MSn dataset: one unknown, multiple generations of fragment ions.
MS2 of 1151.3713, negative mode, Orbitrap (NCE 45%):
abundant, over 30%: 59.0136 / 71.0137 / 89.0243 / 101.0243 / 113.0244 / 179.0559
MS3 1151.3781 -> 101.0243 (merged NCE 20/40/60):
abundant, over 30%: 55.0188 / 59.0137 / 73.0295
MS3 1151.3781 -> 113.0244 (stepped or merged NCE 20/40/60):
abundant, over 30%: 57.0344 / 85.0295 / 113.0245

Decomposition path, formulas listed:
C42H71O36- -(C38H66O33)-> C4H5O3-
C42H71O36- -(C37H66O33)-> C5H5O3-
Question: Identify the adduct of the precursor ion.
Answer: [M-H]-
Question: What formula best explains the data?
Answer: C42H72O36
Question: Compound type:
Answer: Organooxygen compounds
Question: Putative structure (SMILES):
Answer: OCC1OC(OC2(COC3(COC4(COC5(COC6(COC7(CO)OC(CO)C(O)C7O)OC(CO)C(O)C6O)OC(CO)C(O)C5O)OC(CO)C(O)C4O)OC(CO)C(O)C3O)OC(CO)C(O)C2O)C(O)C(O)C1O
Question: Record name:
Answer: 1-Kestoheptaose
